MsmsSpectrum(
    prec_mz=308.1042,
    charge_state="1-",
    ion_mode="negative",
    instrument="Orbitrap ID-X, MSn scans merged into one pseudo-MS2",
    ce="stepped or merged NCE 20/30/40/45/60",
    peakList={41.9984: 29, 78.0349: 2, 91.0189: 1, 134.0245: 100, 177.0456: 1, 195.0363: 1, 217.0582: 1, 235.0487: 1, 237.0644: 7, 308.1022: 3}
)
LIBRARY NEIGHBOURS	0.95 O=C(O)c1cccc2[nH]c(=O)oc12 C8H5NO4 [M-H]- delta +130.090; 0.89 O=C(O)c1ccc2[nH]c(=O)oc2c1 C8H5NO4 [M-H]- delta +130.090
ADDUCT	[M-H]-
NEUTRAL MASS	309.1113
FORMULA	C17H15N3O3
FRAGMENTS	134.0245 C7H4NO2-, 41.9984 CNO-
SMILES	O=C(CCn1c(=O)oc2ccccc21)NN=Cc1ccccc1
